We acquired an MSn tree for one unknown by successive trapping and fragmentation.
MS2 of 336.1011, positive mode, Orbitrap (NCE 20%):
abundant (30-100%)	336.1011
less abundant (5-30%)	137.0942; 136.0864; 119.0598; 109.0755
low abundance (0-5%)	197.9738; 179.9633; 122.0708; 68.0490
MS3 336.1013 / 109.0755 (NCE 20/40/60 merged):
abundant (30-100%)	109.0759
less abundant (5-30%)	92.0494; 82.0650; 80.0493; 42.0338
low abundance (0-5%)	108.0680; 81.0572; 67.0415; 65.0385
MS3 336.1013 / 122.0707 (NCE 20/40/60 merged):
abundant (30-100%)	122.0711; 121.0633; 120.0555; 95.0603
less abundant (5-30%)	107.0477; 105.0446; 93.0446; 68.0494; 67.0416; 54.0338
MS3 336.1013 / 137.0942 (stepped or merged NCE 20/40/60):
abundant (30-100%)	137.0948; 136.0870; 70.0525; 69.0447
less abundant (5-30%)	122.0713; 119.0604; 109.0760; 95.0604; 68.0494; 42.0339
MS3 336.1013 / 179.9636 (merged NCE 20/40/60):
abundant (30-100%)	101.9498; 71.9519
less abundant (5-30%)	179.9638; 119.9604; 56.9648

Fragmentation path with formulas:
C15H18N3O4S+, minus C9H9NO4S gives C6H9N2+
C15H18N3O4S+, minus C9H10O4S gives C6H8N3+
C15H18N3O4S+, minus C8H7O4S gives C7H11N3+
Q: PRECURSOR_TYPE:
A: [M+H]+
Q: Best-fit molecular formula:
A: C15H17N3O4S
Q: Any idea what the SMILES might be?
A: O=S(=O)(Nc1cn(C)nc1C1CC1)c1ccc(CC(=O)O)cc1
